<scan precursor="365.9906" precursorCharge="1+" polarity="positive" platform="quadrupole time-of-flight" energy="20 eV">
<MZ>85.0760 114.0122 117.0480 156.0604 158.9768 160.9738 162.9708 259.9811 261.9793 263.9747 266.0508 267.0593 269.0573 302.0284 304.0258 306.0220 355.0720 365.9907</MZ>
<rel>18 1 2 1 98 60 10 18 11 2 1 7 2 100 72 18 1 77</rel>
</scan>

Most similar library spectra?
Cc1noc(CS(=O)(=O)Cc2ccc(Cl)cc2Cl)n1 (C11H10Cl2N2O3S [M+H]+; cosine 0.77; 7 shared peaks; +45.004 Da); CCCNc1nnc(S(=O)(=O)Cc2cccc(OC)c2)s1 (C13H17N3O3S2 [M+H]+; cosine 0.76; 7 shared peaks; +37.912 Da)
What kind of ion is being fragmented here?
[M+H]+
Composition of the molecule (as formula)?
C12H13Cl2N3O2S2
Putative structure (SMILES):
CCCNc1nnc(S(=O)(=O)Cc2ccc(Cl)cc2Cl)s1
